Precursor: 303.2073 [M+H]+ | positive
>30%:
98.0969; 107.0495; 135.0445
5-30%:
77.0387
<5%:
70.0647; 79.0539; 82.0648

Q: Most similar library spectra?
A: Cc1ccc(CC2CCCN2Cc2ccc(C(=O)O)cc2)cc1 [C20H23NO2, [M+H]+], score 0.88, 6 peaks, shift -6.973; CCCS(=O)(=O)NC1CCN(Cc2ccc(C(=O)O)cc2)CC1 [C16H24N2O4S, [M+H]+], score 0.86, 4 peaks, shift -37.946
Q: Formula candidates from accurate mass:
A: C18H26N2O2 (+2.0 ppm), C8H24F2N8O2 (+3.3 ppm), C13H27ClN6 (+4.8 ppm), C11H23FN8O (+7.1 ppm); 10 CHNOPSFCl formulas within 10 ppm
Q: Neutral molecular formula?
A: C18H26N2O2
Q: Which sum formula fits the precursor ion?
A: C18H27N2O2+
Q: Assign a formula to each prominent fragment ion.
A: 135.0445 C8H7O2+; 107.0495 C7H7O+; 98.0969 C6H12N+
Q: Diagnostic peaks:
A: 77.0387 = phenyl, 70.0647 = pyrrolinium (proline/pyrrolidine immonium)
Q: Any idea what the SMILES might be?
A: O=C(O)c1ccc(CN2CCC(CN3CCCCC3)C2)cc1
Q: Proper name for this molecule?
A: 4-({3-[(piperidin-1-yl)methyl]pyrrolidin-1-yl}methyl)benzoic acid
Q: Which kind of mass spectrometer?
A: Bruker timsTOF Pro 2
Q: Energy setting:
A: 60 eV
Q: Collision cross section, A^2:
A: 170.7
